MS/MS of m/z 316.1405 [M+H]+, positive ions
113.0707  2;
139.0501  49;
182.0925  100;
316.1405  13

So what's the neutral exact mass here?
315.1331
Q: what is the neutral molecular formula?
C15H17N5O3
Rings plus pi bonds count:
10
Elucidated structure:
COc1nn(C)cc1C(=O)NCCn1cc(-c2ccco2)cn1
Instrument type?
Orbitrap ID-X
Which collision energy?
20% (normalized)
